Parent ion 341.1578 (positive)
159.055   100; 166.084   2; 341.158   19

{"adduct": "[M+H]+", "formula": "C16H19F3N4O", "fragments": "159.055 C9H7N2O+", "smiles": "Cn1cnc2cc(C(=O)NC3CCN(CC(F)(F)F)CC3)ccc21", "instrument": "Orbitrap ID-X", "collision_energy": "NCE 20"}
